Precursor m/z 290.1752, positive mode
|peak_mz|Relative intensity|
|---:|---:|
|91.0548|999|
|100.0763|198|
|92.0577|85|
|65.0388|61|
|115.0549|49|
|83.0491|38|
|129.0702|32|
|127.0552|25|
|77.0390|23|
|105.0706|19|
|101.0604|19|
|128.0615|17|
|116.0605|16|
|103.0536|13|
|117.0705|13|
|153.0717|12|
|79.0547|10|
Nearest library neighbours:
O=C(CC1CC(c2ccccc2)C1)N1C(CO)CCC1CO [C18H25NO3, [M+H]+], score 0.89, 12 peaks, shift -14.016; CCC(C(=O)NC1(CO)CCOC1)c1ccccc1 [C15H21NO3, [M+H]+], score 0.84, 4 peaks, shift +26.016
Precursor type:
[M+H]+
Formulas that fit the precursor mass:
C17H23NO3 (+0.4 ppm), C12H24ClN5O (+3.4 ppm), C14H24FNO4 (-3.5 ppm), C12H23F4NO2 (+5.0 ppm); 12 CHNOPSFCl formulas within 10 ppm
So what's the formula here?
C17H23NO3
Can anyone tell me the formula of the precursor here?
C17H24NO3+
Canonical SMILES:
CC(CCC(=O)O)NC(=O)CC1CC(c2ccccc2)C1
Common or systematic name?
4-[2-(3-phenylcyclobutyl)acetamido]pentanoic acid
Instrument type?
Bruker timsTOF Pro 2
CE:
60 eV
CCS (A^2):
172.6
